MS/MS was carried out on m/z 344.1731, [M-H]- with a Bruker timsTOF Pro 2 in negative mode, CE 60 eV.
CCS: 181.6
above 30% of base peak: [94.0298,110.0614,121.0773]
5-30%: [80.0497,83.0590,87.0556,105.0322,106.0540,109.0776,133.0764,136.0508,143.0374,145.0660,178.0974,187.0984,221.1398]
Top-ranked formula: C17H23N5O3. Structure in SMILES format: CN(Cc1ccco1)C(=O)CN1CCCC(c2cc(C(N)=O)[nH]n2)C1.
